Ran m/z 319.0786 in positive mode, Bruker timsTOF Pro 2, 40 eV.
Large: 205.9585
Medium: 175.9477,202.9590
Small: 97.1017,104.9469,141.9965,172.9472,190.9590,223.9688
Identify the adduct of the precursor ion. [M+H]+
Computed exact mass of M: 318.0708
Identify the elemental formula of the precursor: C12H19N2O4S2+
What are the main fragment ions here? 205.9585 C5H4NO4S2+, 202.9590 C5H3N2O3S2+, 175.9477 C4H2NO3S2+, 141.9965 C5H4NO2S+
m/z 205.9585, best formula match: C5H4NO4S2+
For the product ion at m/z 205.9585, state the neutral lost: C7H15N
Molecular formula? C12H18N2O4S2
Calculate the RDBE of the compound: 5
Notes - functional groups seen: ester; methoxy; sulfonamide; pyrrolidine
Structural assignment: CCC1C(C)CCN1S(=O)(=O)c1csnc1C(=O)OC
